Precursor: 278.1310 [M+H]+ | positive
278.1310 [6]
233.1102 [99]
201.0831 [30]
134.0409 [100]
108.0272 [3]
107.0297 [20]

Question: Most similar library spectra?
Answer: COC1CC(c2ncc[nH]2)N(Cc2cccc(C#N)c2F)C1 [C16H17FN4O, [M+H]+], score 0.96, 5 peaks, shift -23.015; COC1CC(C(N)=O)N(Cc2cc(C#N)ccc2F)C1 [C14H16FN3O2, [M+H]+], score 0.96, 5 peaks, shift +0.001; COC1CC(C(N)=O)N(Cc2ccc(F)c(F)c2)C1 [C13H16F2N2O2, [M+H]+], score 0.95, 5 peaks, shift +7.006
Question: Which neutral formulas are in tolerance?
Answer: C7H16FN9S (+1.4 ppm), C14H16FN3O2 (+3.9 ppm), C8H18F3N3O4 (-4.4 ppm), C11H20ClF4N (+6.1 ppm), C11H20FN3O2S (-8.3 ppm); 18 CHNOPSFCl formulas within 10 ppm
Question: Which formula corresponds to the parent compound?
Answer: C14H16FN3O2
Question: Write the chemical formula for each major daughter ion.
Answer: 233.1102 C13H14FN2O+; 201.0831 C12H10FN2+; 134.0409 C8H5FN+; 107.0297 C7H4F+
Question: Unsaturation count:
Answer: 8
Question: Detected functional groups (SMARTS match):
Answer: amide; methoxy; tertiary amine; nitrile; benzene ring; pyrrolidine; aryl fluoride
Question: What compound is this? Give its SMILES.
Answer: c1(F)cc(C#N)ccc1CN1CC(OC)CC1C(N)=O
Question: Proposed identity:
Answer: (2S,4S)-1-[(4-cyano-2-fluorophenyl)methyl]-4-methoxypyrrolidine-2-carboxamide
Question: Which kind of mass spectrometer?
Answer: Bruker timsTOF Pro 2
Question: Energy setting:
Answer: stepped 20/40/60 eV
